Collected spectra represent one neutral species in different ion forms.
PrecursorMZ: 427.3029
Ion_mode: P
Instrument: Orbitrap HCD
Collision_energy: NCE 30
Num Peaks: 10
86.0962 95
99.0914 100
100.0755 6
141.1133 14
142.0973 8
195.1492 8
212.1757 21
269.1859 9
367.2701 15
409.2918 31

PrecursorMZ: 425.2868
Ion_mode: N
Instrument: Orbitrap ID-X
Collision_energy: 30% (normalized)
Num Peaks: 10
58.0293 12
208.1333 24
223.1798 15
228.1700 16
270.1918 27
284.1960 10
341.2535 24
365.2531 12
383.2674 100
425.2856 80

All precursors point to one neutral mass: 426.2956 from 427.3029 as [M+H]+, 426.2941 from 425.2868 as [M-H]-.
FORMULA: C20H38N6O4
FRAGMENTS: from the [M+H]+ precursor, 409.2918 C20H37N6O3+, 367.2701 C19H35N4O3+, 212.1757 C11H22N3O+, 99.0914 C5H11N2+, 86.0962 C5H12N+
NAME: Leupeptin
SMILES: CC(=O)NC(CC(C)C)C(=O)NC(CC(C)C)C(=O)NC(C=O)CCCN=C(N)N
